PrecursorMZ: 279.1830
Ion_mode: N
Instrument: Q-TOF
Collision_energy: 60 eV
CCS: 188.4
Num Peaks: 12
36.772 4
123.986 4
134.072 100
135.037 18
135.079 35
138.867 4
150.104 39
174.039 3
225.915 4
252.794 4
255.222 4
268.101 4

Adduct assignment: [M-H]-. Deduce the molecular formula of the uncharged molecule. C14H24N4O2. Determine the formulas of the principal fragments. 150.104 C8H12N3-; 134.072 C7H8N3-. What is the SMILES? CCC(COC)NC(=O)Nc1cnc(C(C)(C)C)nc1.
